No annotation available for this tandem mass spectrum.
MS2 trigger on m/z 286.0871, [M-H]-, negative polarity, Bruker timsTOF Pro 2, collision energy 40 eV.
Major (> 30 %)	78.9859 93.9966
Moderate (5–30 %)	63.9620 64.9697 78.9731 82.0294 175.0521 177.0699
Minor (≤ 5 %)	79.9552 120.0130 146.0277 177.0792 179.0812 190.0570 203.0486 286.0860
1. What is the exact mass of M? 287.0940
2. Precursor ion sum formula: C11H16N3O4S-
3. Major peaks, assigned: 177.0699 C6H13N2O2S-; 175.0521 C9H7N2O2-; 93.9966 CH4NO2S-; 82.0294 C4H4NO-; 78.9859 CH3O2S-; 78.9731 HNO2S-; 64.9697 HO2S-; 63.9620 O2S-
4. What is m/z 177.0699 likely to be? C6H13N2O2S-
5. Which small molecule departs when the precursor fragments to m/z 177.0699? C5H3NO2
6. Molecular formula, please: C11H17N3O4S
7. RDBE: 5
8. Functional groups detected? amide, sulfonamide, piperidine
9. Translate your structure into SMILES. o1nc(C)cc1C(=O)N1CCCC(NS(C)(=O)=O)C1
